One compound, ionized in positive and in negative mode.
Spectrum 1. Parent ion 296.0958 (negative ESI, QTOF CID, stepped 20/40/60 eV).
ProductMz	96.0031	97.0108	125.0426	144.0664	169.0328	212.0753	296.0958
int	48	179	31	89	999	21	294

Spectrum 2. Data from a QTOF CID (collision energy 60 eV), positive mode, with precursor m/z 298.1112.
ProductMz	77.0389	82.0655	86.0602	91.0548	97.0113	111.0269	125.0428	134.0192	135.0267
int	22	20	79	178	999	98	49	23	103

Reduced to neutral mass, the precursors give 297.1031 from 296.0958 as [M-H]-; 297.1039 from 298.1112 as [M+H]+.
Formula: C14H19NO4S
Fragments: from the [M+H]+ precursor, 135.0267 C8H7S+; 125.0428 C7H9S+; 111.0269 C6H7S+; 97.0113 C5H5S+; 86.0602 C4H8NO+
Smiles: O=C(O)CC1CN(C(=O)CCCc2cccs2)CCO1
